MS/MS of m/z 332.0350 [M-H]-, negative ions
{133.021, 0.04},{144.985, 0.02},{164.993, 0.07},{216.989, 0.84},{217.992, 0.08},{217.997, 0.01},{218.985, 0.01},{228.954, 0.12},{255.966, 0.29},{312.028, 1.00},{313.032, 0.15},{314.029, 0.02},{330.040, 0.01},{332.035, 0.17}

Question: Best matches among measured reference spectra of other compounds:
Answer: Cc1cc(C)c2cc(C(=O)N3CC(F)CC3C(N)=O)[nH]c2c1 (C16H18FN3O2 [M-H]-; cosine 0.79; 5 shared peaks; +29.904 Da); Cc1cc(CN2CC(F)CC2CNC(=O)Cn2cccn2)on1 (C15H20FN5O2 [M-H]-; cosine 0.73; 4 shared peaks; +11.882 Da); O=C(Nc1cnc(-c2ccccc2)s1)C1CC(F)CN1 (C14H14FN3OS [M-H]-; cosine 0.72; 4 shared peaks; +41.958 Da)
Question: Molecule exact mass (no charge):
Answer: 333.0417
Question: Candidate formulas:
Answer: C12H13F2N3O2S2 (+1.7 ppm), C11H9F2N3O7 (+4.3 ppm), C8H13F2N3O7S (-5.9 ppm), C10H12F5N3S2 (+9.0 ppm), C8H9F2N9S2 (+9.7 ppm); 91 CHNOPSFCl formulas within 10 ppm
Question: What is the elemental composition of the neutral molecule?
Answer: C12H13F2N3O2S2
Question: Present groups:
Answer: sulfonamide, benzene ring, aryl fluoride
Question: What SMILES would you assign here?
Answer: CC(C)(C)c1nnc(NS(=O)(=O)c2c(F)cccc2F)s1
Question: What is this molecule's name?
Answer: N-(5-tert-butyl-1,3,4-thiadiazol-2-yl)-2,6-difluorobenzene-1-sulfonamide
Question: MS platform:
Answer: Bruker timsTOF Pro 2
Question: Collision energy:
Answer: 20 eV
Question: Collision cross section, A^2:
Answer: 171.1
